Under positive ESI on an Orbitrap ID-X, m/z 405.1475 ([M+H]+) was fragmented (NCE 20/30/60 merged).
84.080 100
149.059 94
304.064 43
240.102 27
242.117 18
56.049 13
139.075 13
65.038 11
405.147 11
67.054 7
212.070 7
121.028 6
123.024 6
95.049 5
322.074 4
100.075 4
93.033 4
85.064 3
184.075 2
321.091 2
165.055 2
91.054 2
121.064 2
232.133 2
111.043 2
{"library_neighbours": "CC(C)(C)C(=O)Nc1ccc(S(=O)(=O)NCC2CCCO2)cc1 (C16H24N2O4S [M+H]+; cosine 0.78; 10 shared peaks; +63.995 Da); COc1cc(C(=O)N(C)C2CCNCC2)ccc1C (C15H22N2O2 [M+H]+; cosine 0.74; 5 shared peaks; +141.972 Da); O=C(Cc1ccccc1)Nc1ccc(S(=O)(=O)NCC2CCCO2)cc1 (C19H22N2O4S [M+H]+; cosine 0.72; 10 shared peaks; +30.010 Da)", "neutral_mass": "404.1406", "candidate_formulas": "C12H28N4O7S2 (+0.7 ppm), C20H24N2O5S (-0.9 ppm), C16H28F3O4PS (+1.0 ppm), C15H27F2O8P (-2.3 ppm), C22H26Cl2N2O (-4.9 ppm); 83 CHNOPSFCl formulas within 5 ppm", "formula": "C20H24N2O5S", "fragments": "304.064 C15H14NO4S+; 149.059 C9H9O2+; 84.080 C5H10N+", "name": "3-ethoxy-N-(4-{[(tetrahydro-2-furanylmethyl)amino]sulfonyl}phenyl)benzamide", "smiles": "CCOc1cccc(C(=O)Nc2ccc(S(=O)(=O)NCC3CCCO3)cc2)c1"}
